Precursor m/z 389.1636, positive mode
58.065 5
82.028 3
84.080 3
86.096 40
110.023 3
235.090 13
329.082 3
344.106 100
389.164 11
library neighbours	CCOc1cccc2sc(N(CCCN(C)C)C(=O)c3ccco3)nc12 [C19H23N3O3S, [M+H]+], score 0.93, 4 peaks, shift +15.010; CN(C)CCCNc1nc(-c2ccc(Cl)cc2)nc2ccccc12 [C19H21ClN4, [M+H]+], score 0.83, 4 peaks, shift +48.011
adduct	[M+H]+
formula	C19H24N4O3S
precursor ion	C19H25N4O3S+
fragments	344.106 C17H18N3O3S+, 235.090 C12H15N2OS+, 86.096 C5H12N+, 82.028 C4H4NO+, 58.065 C3H8N+
rdbe	10
smiles	COc1ccc(C)c2sc(N(CCCN(C)C)C(=O)c3cc(C)no3)nc12
instrument	Orbitrap ID-X
collision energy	30% (normalized)
